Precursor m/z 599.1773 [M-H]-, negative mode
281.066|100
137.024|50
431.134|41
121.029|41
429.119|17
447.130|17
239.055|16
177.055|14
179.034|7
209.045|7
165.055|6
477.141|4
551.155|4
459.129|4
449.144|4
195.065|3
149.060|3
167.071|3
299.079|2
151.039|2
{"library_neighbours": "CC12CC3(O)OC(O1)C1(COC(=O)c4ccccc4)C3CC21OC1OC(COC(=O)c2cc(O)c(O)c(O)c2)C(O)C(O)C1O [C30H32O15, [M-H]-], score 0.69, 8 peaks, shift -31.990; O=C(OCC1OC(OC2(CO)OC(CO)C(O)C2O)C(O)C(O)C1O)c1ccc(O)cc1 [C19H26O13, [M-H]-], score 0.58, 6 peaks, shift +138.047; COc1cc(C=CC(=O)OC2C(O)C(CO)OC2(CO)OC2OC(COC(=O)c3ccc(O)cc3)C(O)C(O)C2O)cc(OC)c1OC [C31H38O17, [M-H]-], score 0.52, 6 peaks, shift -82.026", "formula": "C30H32O13", "fragments": "447.130 C22H23O10-, 431.134 C22H23O9-, 429.119 C22H21O9-, 281.066 C13H13O7-, 239.055 C11H11O6-, 177.055 C10H9O3-, 137.024 C7H5O3-, 121.029 C7H5O2-", "class": "Prenol lipids", "np_class": "Terpenoids > Monoterpenoids", "smiles": "CC12CC3(O)OC(O1)C1(COC(=O)c4ccccc4)C3CC21OC1OC(COC(=O)c2ccc(O)cc2)C(O)C(O)C1O", "name": "mudanpioside C", "reported_from": "Paeonia suffruticosa, Paeonia lactiflora", "instrument": "Orbitrap ID-X", "collision_energy": "NCE 30"}
